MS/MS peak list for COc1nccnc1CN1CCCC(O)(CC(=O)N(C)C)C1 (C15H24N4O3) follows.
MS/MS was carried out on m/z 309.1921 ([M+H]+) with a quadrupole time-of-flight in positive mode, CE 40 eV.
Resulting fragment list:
big peaks: 93.046 [C5H5N2+]	96.082 [C6H10N+]	123.056 [C6H7N2O+]	218.129 [C12H16N3O+] | mid-size peaks: 72.045 [C3H6NO+]	94.066 [C6H8N+]	95.061 [C5H7N2+]	95.074 [C6H9N+]	99.069	123.069	125.072 [C6H9N2O+]	152.082 [C7H10N3O+]	152.108 [C9H14NO+]	204.114 [C11H14N3O+] | small peaks: 80.050 [C5H6N+]	246.124 [C13H16N3O2+]
Ion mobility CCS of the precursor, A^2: 173.9
